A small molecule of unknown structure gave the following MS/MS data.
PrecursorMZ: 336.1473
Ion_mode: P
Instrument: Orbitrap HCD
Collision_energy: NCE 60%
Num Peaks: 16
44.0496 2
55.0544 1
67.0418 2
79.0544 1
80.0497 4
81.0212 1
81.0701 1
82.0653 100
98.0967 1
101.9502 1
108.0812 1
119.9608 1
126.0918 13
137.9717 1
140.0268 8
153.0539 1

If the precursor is [M+H]+, then M = 336.1473 - 1.0073 = 335.1400 Da.
22 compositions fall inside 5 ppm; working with C17H22ClN3O2 (-0.1 ppm; RDBE 8).
Peak-by-peak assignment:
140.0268 C7H7ClN+, loss of C10H16N2O2
126.0918 C7H12NO+, loss of C10H11ClN2O
82.0653 C5H8N+, loss of C12H15ClN2O2
80.0497 C5H6N+, loss of C12H17ClN2O2
These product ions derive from O=C(CCC1CCNC1)NC1CCN(c2cccc(Cl)c2)C1=O, molecular formula C17H22ClN3O2.
